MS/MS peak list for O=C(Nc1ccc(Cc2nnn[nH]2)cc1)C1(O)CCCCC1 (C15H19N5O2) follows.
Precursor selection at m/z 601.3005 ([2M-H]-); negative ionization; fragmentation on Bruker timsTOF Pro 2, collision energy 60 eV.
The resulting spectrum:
118.0664 (23); 119.0607 (4); 131.0609 (2); 174.0784 (15); 257.1291 (36); 272.1411 (21); 300.1474 (100)
